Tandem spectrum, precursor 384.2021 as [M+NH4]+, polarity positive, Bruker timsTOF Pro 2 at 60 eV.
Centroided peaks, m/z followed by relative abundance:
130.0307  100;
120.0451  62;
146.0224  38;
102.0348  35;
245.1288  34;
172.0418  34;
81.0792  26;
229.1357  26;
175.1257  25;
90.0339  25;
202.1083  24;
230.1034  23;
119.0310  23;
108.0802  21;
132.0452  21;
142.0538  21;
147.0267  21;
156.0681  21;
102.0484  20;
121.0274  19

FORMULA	C18H21F3N4O
NAME	N,N-dimethyl-4-{3-[5-(trifluoromethyl)-1H-imidazol-2-yl]piperidine-1-carbonyl}aniline
SMILES	c1(C2CCCN(C(=O)c3ccc(N(C)C)cc3)C2)ncc(C(F)(F)F)[nH]1
